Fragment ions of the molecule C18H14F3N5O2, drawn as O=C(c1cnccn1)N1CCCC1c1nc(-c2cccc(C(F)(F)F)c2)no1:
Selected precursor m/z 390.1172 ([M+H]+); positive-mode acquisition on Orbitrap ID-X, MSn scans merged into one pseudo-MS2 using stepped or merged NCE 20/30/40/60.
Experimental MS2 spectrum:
ProductMz	norm. int.
52.018	41
79.029	71
97.039	100
107.024	40
125.034	45
176.082	80
390.119	8
